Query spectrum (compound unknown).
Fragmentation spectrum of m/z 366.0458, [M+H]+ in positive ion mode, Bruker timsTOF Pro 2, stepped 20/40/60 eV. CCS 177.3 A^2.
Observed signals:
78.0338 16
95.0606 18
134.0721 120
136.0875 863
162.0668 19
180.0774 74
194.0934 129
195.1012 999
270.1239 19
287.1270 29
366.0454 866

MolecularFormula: C15H16BrN3O3. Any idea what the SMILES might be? c1cc(Br)ccc1OCc1nnc2n1CCC(C(=O)OC)C2. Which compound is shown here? methyl 3-[(4-bromophenoxy)methyl]-5H,6H,7H,8H-[1,2,4]triazolo[4,3-a]pyridine-7-carboxylate.
